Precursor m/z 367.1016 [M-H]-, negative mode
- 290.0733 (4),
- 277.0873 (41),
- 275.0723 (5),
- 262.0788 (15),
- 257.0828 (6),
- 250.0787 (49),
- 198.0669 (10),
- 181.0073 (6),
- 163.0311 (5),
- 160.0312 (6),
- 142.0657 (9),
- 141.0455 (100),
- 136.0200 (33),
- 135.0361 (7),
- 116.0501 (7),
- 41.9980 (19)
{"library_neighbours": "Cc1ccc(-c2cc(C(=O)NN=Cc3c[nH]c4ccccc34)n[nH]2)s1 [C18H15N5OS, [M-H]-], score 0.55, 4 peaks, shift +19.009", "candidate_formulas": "C19H14F2N4O2 (+1.1 ppm), C14H17F5N4S (-1.4 ppm), C13H21F5O4S (+2.2 ppm); 66 CHNOPSFCl formulas within 5 ppm", "formula": "C19H14F2N4O2", "smiles": "Cc1nnc(-c2cc3ccccc3n2CC(=O)Nc2ccc(F)cc2F)o1", "instrument": "Orbitrap ID-X", "collision_energy": "60% (normalized)"}
